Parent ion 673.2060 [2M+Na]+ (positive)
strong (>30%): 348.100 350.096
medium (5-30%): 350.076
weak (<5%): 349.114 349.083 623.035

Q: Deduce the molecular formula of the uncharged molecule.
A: C16H20ClNO4
Q: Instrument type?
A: Bruker timsTOF Pro 2
Q: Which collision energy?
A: 60 eV
Q: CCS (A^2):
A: 244.2
